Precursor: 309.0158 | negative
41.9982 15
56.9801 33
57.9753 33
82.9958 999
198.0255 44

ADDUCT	[M-H]-
FORMULA	C16H10N2OS2
SMILES	O=C(Nc1nc2c(ccc3ccccc32)s1)c1cccs1
INSTRUMENT	Orbitrap ID-X
COLLISION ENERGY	60% (normalized)
